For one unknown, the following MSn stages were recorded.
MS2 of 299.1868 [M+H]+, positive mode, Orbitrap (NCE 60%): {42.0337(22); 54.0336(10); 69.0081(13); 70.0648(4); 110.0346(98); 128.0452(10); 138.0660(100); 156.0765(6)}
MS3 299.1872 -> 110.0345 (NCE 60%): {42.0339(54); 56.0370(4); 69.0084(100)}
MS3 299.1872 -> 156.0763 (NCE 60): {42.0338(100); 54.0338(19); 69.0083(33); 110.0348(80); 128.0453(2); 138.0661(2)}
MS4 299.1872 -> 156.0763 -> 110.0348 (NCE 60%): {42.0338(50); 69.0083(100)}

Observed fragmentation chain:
C17H23N4O+ -(C13H19N)-> C4H4N3O+
Question: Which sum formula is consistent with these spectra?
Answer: C17H22N4O
Question: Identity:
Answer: 1-(2-ethyl-5-methyl-2H-1,2,3-triazole-4-carbonyl)-1,2,3,4,5,6-hexahydro-1-benzazocine
Question: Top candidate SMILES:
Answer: CCn1nc(C)c(C(=O)N2CCCCCc3ccccc32)n1
